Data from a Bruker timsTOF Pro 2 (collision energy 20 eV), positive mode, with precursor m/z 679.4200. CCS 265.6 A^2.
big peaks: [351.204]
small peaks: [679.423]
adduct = [2M+Na]+
neutral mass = 328.2151
formula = C20H28N2O2
fragments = 351.204 C20H28N2NaO2+
